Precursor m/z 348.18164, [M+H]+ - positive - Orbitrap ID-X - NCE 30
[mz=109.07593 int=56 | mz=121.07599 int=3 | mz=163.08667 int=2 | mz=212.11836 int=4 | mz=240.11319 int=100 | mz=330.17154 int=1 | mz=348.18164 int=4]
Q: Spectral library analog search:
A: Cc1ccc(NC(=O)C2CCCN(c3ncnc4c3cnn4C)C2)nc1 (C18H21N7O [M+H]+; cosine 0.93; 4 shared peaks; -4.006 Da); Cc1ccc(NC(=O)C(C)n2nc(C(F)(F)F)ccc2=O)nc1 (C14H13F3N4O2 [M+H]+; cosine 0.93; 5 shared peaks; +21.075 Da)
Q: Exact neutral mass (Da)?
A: 347.1746
Q: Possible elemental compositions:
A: C14H28F3NO3S (+0.5 ppm), C20H21N5O (-0.7 ppm), C13H27F2NO7 (-3.4 ppm), C9H23F2N7O5 (+4.3 ppm); 20 CHNOPSFCl formulas within 5 ppm
Q: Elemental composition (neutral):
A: C20H21N5O
Q: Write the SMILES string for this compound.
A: Cc1cccc(-c2nnc3n2CC(C(=O)Nc2cc(C)ccn2)CC3)c1
